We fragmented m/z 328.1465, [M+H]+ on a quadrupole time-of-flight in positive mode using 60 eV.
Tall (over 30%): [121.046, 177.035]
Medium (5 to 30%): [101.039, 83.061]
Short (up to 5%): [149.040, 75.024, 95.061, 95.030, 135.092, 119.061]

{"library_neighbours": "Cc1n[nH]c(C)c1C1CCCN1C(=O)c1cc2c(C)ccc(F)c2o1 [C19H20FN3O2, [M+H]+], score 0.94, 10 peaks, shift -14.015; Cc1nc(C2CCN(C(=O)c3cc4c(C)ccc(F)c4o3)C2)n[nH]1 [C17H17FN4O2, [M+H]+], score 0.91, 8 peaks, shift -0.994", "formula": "C18H18FN3O2", "fragments": "177.035 C10H6FO2+, 149.040 C9H6FO+, 121.046 C8H6F+, 83.061 C4H7N2+", "groups": "amide, benzene ring, pyrrolidine, furan, pyrazole, aryl fluoride", "smiles": "Cc1ccc(F)c2oc(C(=O)N3CCCC3c3ccnn3C)cc12", "name": "5-[1-(7-fluoro-4-methyl-1-benzofuran-2-carbonyl)pyrrolidin-2-yl]-1-methyl-1H-pyrazole"}
